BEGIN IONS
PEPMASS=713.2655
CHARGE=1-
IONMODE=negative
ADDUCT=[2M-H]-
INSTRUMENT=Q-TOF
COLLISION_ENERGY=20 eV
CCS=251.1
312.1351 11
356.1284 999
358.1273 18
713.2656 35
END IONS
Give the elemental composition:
C15H23N3O5S
Which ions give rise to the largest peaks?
356.1284 C15H22N3O5S-
